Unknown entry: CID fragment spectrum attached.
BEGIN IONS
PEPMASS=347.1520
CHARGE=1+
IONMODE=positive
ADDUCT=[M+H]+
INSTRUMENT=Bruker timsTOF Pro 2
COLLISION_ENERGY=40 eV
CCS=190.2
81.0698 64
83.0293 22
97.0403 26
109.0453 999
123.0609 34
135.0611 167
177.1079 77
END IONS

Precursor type [M+H]+; M(neutral) = 347.1520 - 1.0073 = 346.1447 Da.
There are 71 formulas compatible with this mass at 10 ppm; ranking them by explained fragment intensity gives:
C10H19FN10OS -0.2 ppm, 100%
C14H20F2N4O4 -1.6 ppm, 100%
C17H19FN4O3 +1.7 ppm, 100%
C15H24FN2O4P -3.0 ppm, 100%
Product-ion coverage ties C17H19FN4O3 with C14H20F2N4O4; formula assigned as C17H19FN4O3 (+1.7 ppm, RDBE 10).
Consistent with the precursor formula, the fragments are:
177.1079 C12H14F+, loss of C5H6N4O3
135.0611 C9H8F+, loss of C8H12N4O3
123.0609 C8H8F+, loss of C9H12N4O3
109.0453 C7H6F+, loss of C10H14N4O3; fluorobenzyl
81.0698 C6H9+, loss of C11H11FN4O3
Output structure O=C(Cn1cc(C(=O)O)nn1)NC(c1ccccc1F)C1CCCC1, formula C17H19FN4O3.
